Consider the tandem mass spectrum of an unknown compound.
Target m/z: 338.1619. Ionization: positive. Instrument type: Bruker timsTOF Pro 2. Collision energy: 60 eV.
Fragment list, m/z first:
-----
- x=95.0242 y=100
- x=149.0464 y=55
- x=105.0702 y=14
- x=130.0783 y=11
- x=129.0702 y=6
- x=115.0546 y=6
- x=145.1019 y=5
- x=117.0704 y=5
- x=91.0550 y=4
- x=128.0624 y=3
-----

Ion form [M+H]+; neutral M computed as 338.1619 - 1.0073 = 337.1546.
The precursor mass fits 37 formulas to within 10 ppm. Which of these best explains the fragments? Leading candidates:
C15H20FN5O3 -1.2 ppm, 100%
C18H19N5O2 +2.2 ppm, 100%
C16H24N3O3P -2.7 ppm, 74%
C15H23N5O2S -7.8 ppm, 100%
Equal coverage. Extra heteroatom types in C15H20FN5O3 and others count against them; C18H19N5O2 stands (+2.2 ppm, RDBE 12).
The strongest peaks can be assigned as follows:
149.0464 C6H5N4O+, loss of C12H15NO
130.0783 C10H10+, loss of C8H10N5O2
129.0702 C10H9+, loss of C8H11N5O2
115.0546 C9H7+, loss of C9H13N5O2
105.0702 C8H9+, loss of C10H11N5O2
Cleavage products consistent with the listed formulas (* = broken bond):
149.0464 *Cn1ncn2nccc2c1=O
130.0783 *CCC(*)c1ccccc1C
129.0702 *CCC(*)c1ccccc1C
115.0546 *CC(*)c1ccccc1C
Our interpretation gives 5-{2-[2-(2-methylphenyl)pyrrolidin-1-yl]-2-oxoethyl}-4H,5H-pyrazolo[1,5-d][1,2,4]triazin-4-one (C18H19N5O2): Cc1ccccc1C1CCCN1C(=O)Cn1ncn2nccc2c1=O
Some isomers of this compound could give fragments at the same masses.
